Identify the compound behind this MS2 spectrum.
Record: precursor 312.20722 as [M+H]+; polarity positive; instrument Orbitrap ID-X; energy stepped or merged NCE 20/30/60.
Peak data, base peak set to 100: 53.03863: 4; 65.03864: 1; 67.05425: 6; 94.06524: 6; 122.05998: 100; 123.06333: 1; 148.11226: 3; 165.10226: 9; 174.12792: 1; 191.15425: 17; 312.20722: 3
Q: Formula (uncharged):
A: C19H25N3O
Q: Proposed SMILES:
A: c1cc(C2CN(C(=O)c3cc(C)[nH]c3C)CCN2)ccc1CC
